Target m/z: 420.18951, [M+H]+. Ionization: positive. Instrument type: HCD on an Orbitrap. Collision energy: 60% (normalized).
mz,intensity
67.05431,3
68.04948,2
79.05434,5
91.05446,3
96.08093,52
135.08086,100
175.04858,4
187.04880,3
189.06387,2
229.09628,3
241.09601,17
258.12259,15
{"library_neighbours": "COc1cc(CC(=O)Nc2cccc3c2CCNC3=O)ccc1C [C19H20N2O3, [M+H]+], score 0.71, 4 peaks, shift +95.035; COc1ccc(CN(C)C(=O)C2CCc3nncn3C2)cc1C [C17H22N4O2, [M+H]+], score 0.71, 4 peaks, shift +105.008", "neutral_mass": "419.1821", "candidate_formulas": "C22H24F3N3O2 (+0.4 ppm), C14H31F2N5O3S2 (-3.4 ppm), C15H30FNO11 (+4.6 ppm); 63 CHNOPSFCl formulas within 5 ppm", "formula": "C22H24F3N3O2", "diagnostic_ions": "91.05446 = benzyl/tropylium", "smiles": "COc1ccc(CC(=O)N2CCC3CN(c4ccc(C(F)(F)F)cn4)CC32)cc1C"}
